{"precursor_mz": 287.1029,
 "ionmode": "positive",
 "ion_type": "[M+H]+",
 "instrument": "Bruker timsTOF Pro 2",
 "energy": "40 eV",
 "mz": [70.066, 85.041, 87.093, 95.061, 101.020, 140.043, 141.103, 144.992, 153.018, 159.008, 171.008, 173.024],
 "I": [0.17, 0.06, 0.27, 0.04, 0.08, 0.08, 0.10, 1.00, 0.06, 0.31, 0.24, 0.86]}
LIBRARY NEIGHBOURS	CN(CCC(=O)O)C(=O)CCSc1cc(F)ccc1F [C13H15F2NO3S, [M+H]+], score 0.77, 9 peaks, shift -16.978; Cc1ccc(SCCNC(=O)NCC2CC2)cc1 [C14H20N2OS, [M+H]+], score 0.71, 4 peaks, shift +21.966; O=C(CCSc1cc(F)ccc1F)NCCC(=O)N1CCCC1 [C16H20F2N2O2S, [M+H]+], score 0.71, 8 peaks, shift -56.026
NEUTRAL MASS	286.0951
CANDIDATE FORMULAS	C13H16F2N2OS (+1.7 ppm), C12H15FN2O5 (-3.1 ppm), C18H13F3 (-4.6 ppm); 39 CHNOPSFCl formulas within 10 ppm
FORMULA	C13H16F2N2OS
FRAGMENTS	173.024 C8H7F2S+, 159.008 C7H5F2S+, 144.992 C6H3F2S+
SMILES	NC1CCN(C(=O)CCSc2cc(F)ccc2F)C1
NAME	1-[(3S)-3-aminopyrrolidin-1-yl]-3-[(2,5-difluorophenyl)sulfanyl]propan-1-one
